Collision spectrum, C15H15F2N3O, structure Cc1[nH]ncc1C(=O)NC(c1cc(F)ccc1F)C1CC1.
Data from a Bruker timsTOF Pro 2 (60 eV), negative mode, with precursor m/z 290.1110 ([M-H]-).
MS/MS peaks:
65.0142 2 C3HN2-
65.0158 5
73.0081 12 C6H-
81.0469 100
93.0150 44 C6H2F-
106.0411 12 C5H4N3-
113.0207 10 C6H3F2-
Collision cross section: 173.5
